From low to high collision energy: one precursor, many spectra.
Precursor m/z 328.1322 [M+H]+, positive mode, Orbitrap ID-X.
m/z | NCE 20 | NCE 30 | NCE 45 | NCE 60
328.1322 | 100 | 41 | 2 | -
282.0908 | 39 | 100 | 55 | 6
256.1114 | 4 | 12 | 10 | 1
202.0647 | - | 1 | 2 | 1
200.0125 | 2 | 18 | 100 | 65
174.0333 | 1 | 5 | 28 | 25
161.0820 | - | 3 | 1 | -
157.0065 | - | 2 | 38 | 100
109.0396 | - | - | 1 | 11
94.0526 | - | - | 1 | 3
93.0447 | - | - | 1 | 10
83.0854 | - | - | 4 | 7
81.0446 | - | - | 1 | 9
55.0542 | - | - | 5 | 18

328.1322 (C14H22N3O4S+) dominates at low energy and 157.0065 (C5H5N2O2S+) at high energy.
Fragment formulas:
282.0908 C12H16N3O3S+, 256.1114 C11H18N3O2S+, 200.0125 C6H6N3O3S+, 174.0333 C5H8N3O2S+, 157.0065 C5H5N2O2S+, 55.0542 C4H7+
Which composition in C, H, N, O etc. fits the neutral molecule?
C14H21N3O4S
Candidate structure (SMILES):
CCOC(=O)NS(=O)(=O)c1cnccc1NC1CCCCC1
